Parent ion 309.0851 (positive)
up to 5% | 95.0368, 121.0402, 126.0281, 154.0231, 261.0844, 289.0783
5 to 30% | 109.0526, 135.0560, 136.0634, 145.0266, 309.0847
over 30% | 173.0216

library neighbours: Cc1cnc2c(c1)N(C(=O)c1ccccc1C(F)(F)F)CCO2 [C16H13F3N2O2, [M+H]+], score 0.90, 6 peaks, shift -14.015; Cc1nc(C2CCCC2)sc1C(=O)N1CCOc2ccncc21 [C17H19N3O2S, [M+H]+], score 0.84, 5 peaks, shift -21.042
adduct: [M+H]+
formula: C15H11F3N2O2
fragments: 173.0216 C8H4F3O+, 145.0266 C7H4F3+, 136.0634 C7H8N2O+, 109.0526 C6H7NO+
smiles: O=C(c1ccc(C(F)(F)F)cc1)N1CCOc2ccncc21
instrument: Bruker timsTOF Pro 2
collision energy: 40 eV
ccs: 168.8
